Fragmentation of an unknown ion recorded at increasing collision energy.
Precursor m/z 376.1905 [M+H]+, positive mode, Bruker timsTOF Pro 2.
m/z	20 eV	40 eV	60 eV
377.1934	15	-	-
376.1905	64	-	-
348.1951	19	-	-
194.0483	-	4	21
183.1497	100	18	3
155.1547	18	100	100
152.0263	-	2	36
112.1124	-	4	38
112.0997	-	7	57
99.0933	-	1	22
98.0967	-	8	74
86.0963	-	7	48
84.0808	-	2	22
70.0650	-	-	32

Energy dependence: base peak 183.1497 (C10H19N2O+) at low CE -> 155.1547 (C9H19N2+) at high CE.
1. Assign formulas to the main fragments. 348.1951 C18H27ClN5+, 194.0483 C9H9ClN3+, 183.1497 C10H19N2O+, 155.1547 C9H19N2+, 112.1124 C7H14N+, 112.0997 C6H12N2+, 99.0933 C5H11N2+, 98.0967 C6H12N+
2. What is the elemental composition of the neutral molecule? C19H26ClN5O
3. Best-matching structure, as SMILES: CC(C)CN1CCN(Cc2nnc(-c3ccc(Cl)cc3)n2C)C(C)C1=O
4. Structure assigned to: 4-{[5-(4-chlorophenyl)-4-methyl-4H-1,2,4-triazol-3-yl]methyl}-3-methyl-1-(2-methylpropyl)piperazin-2-one
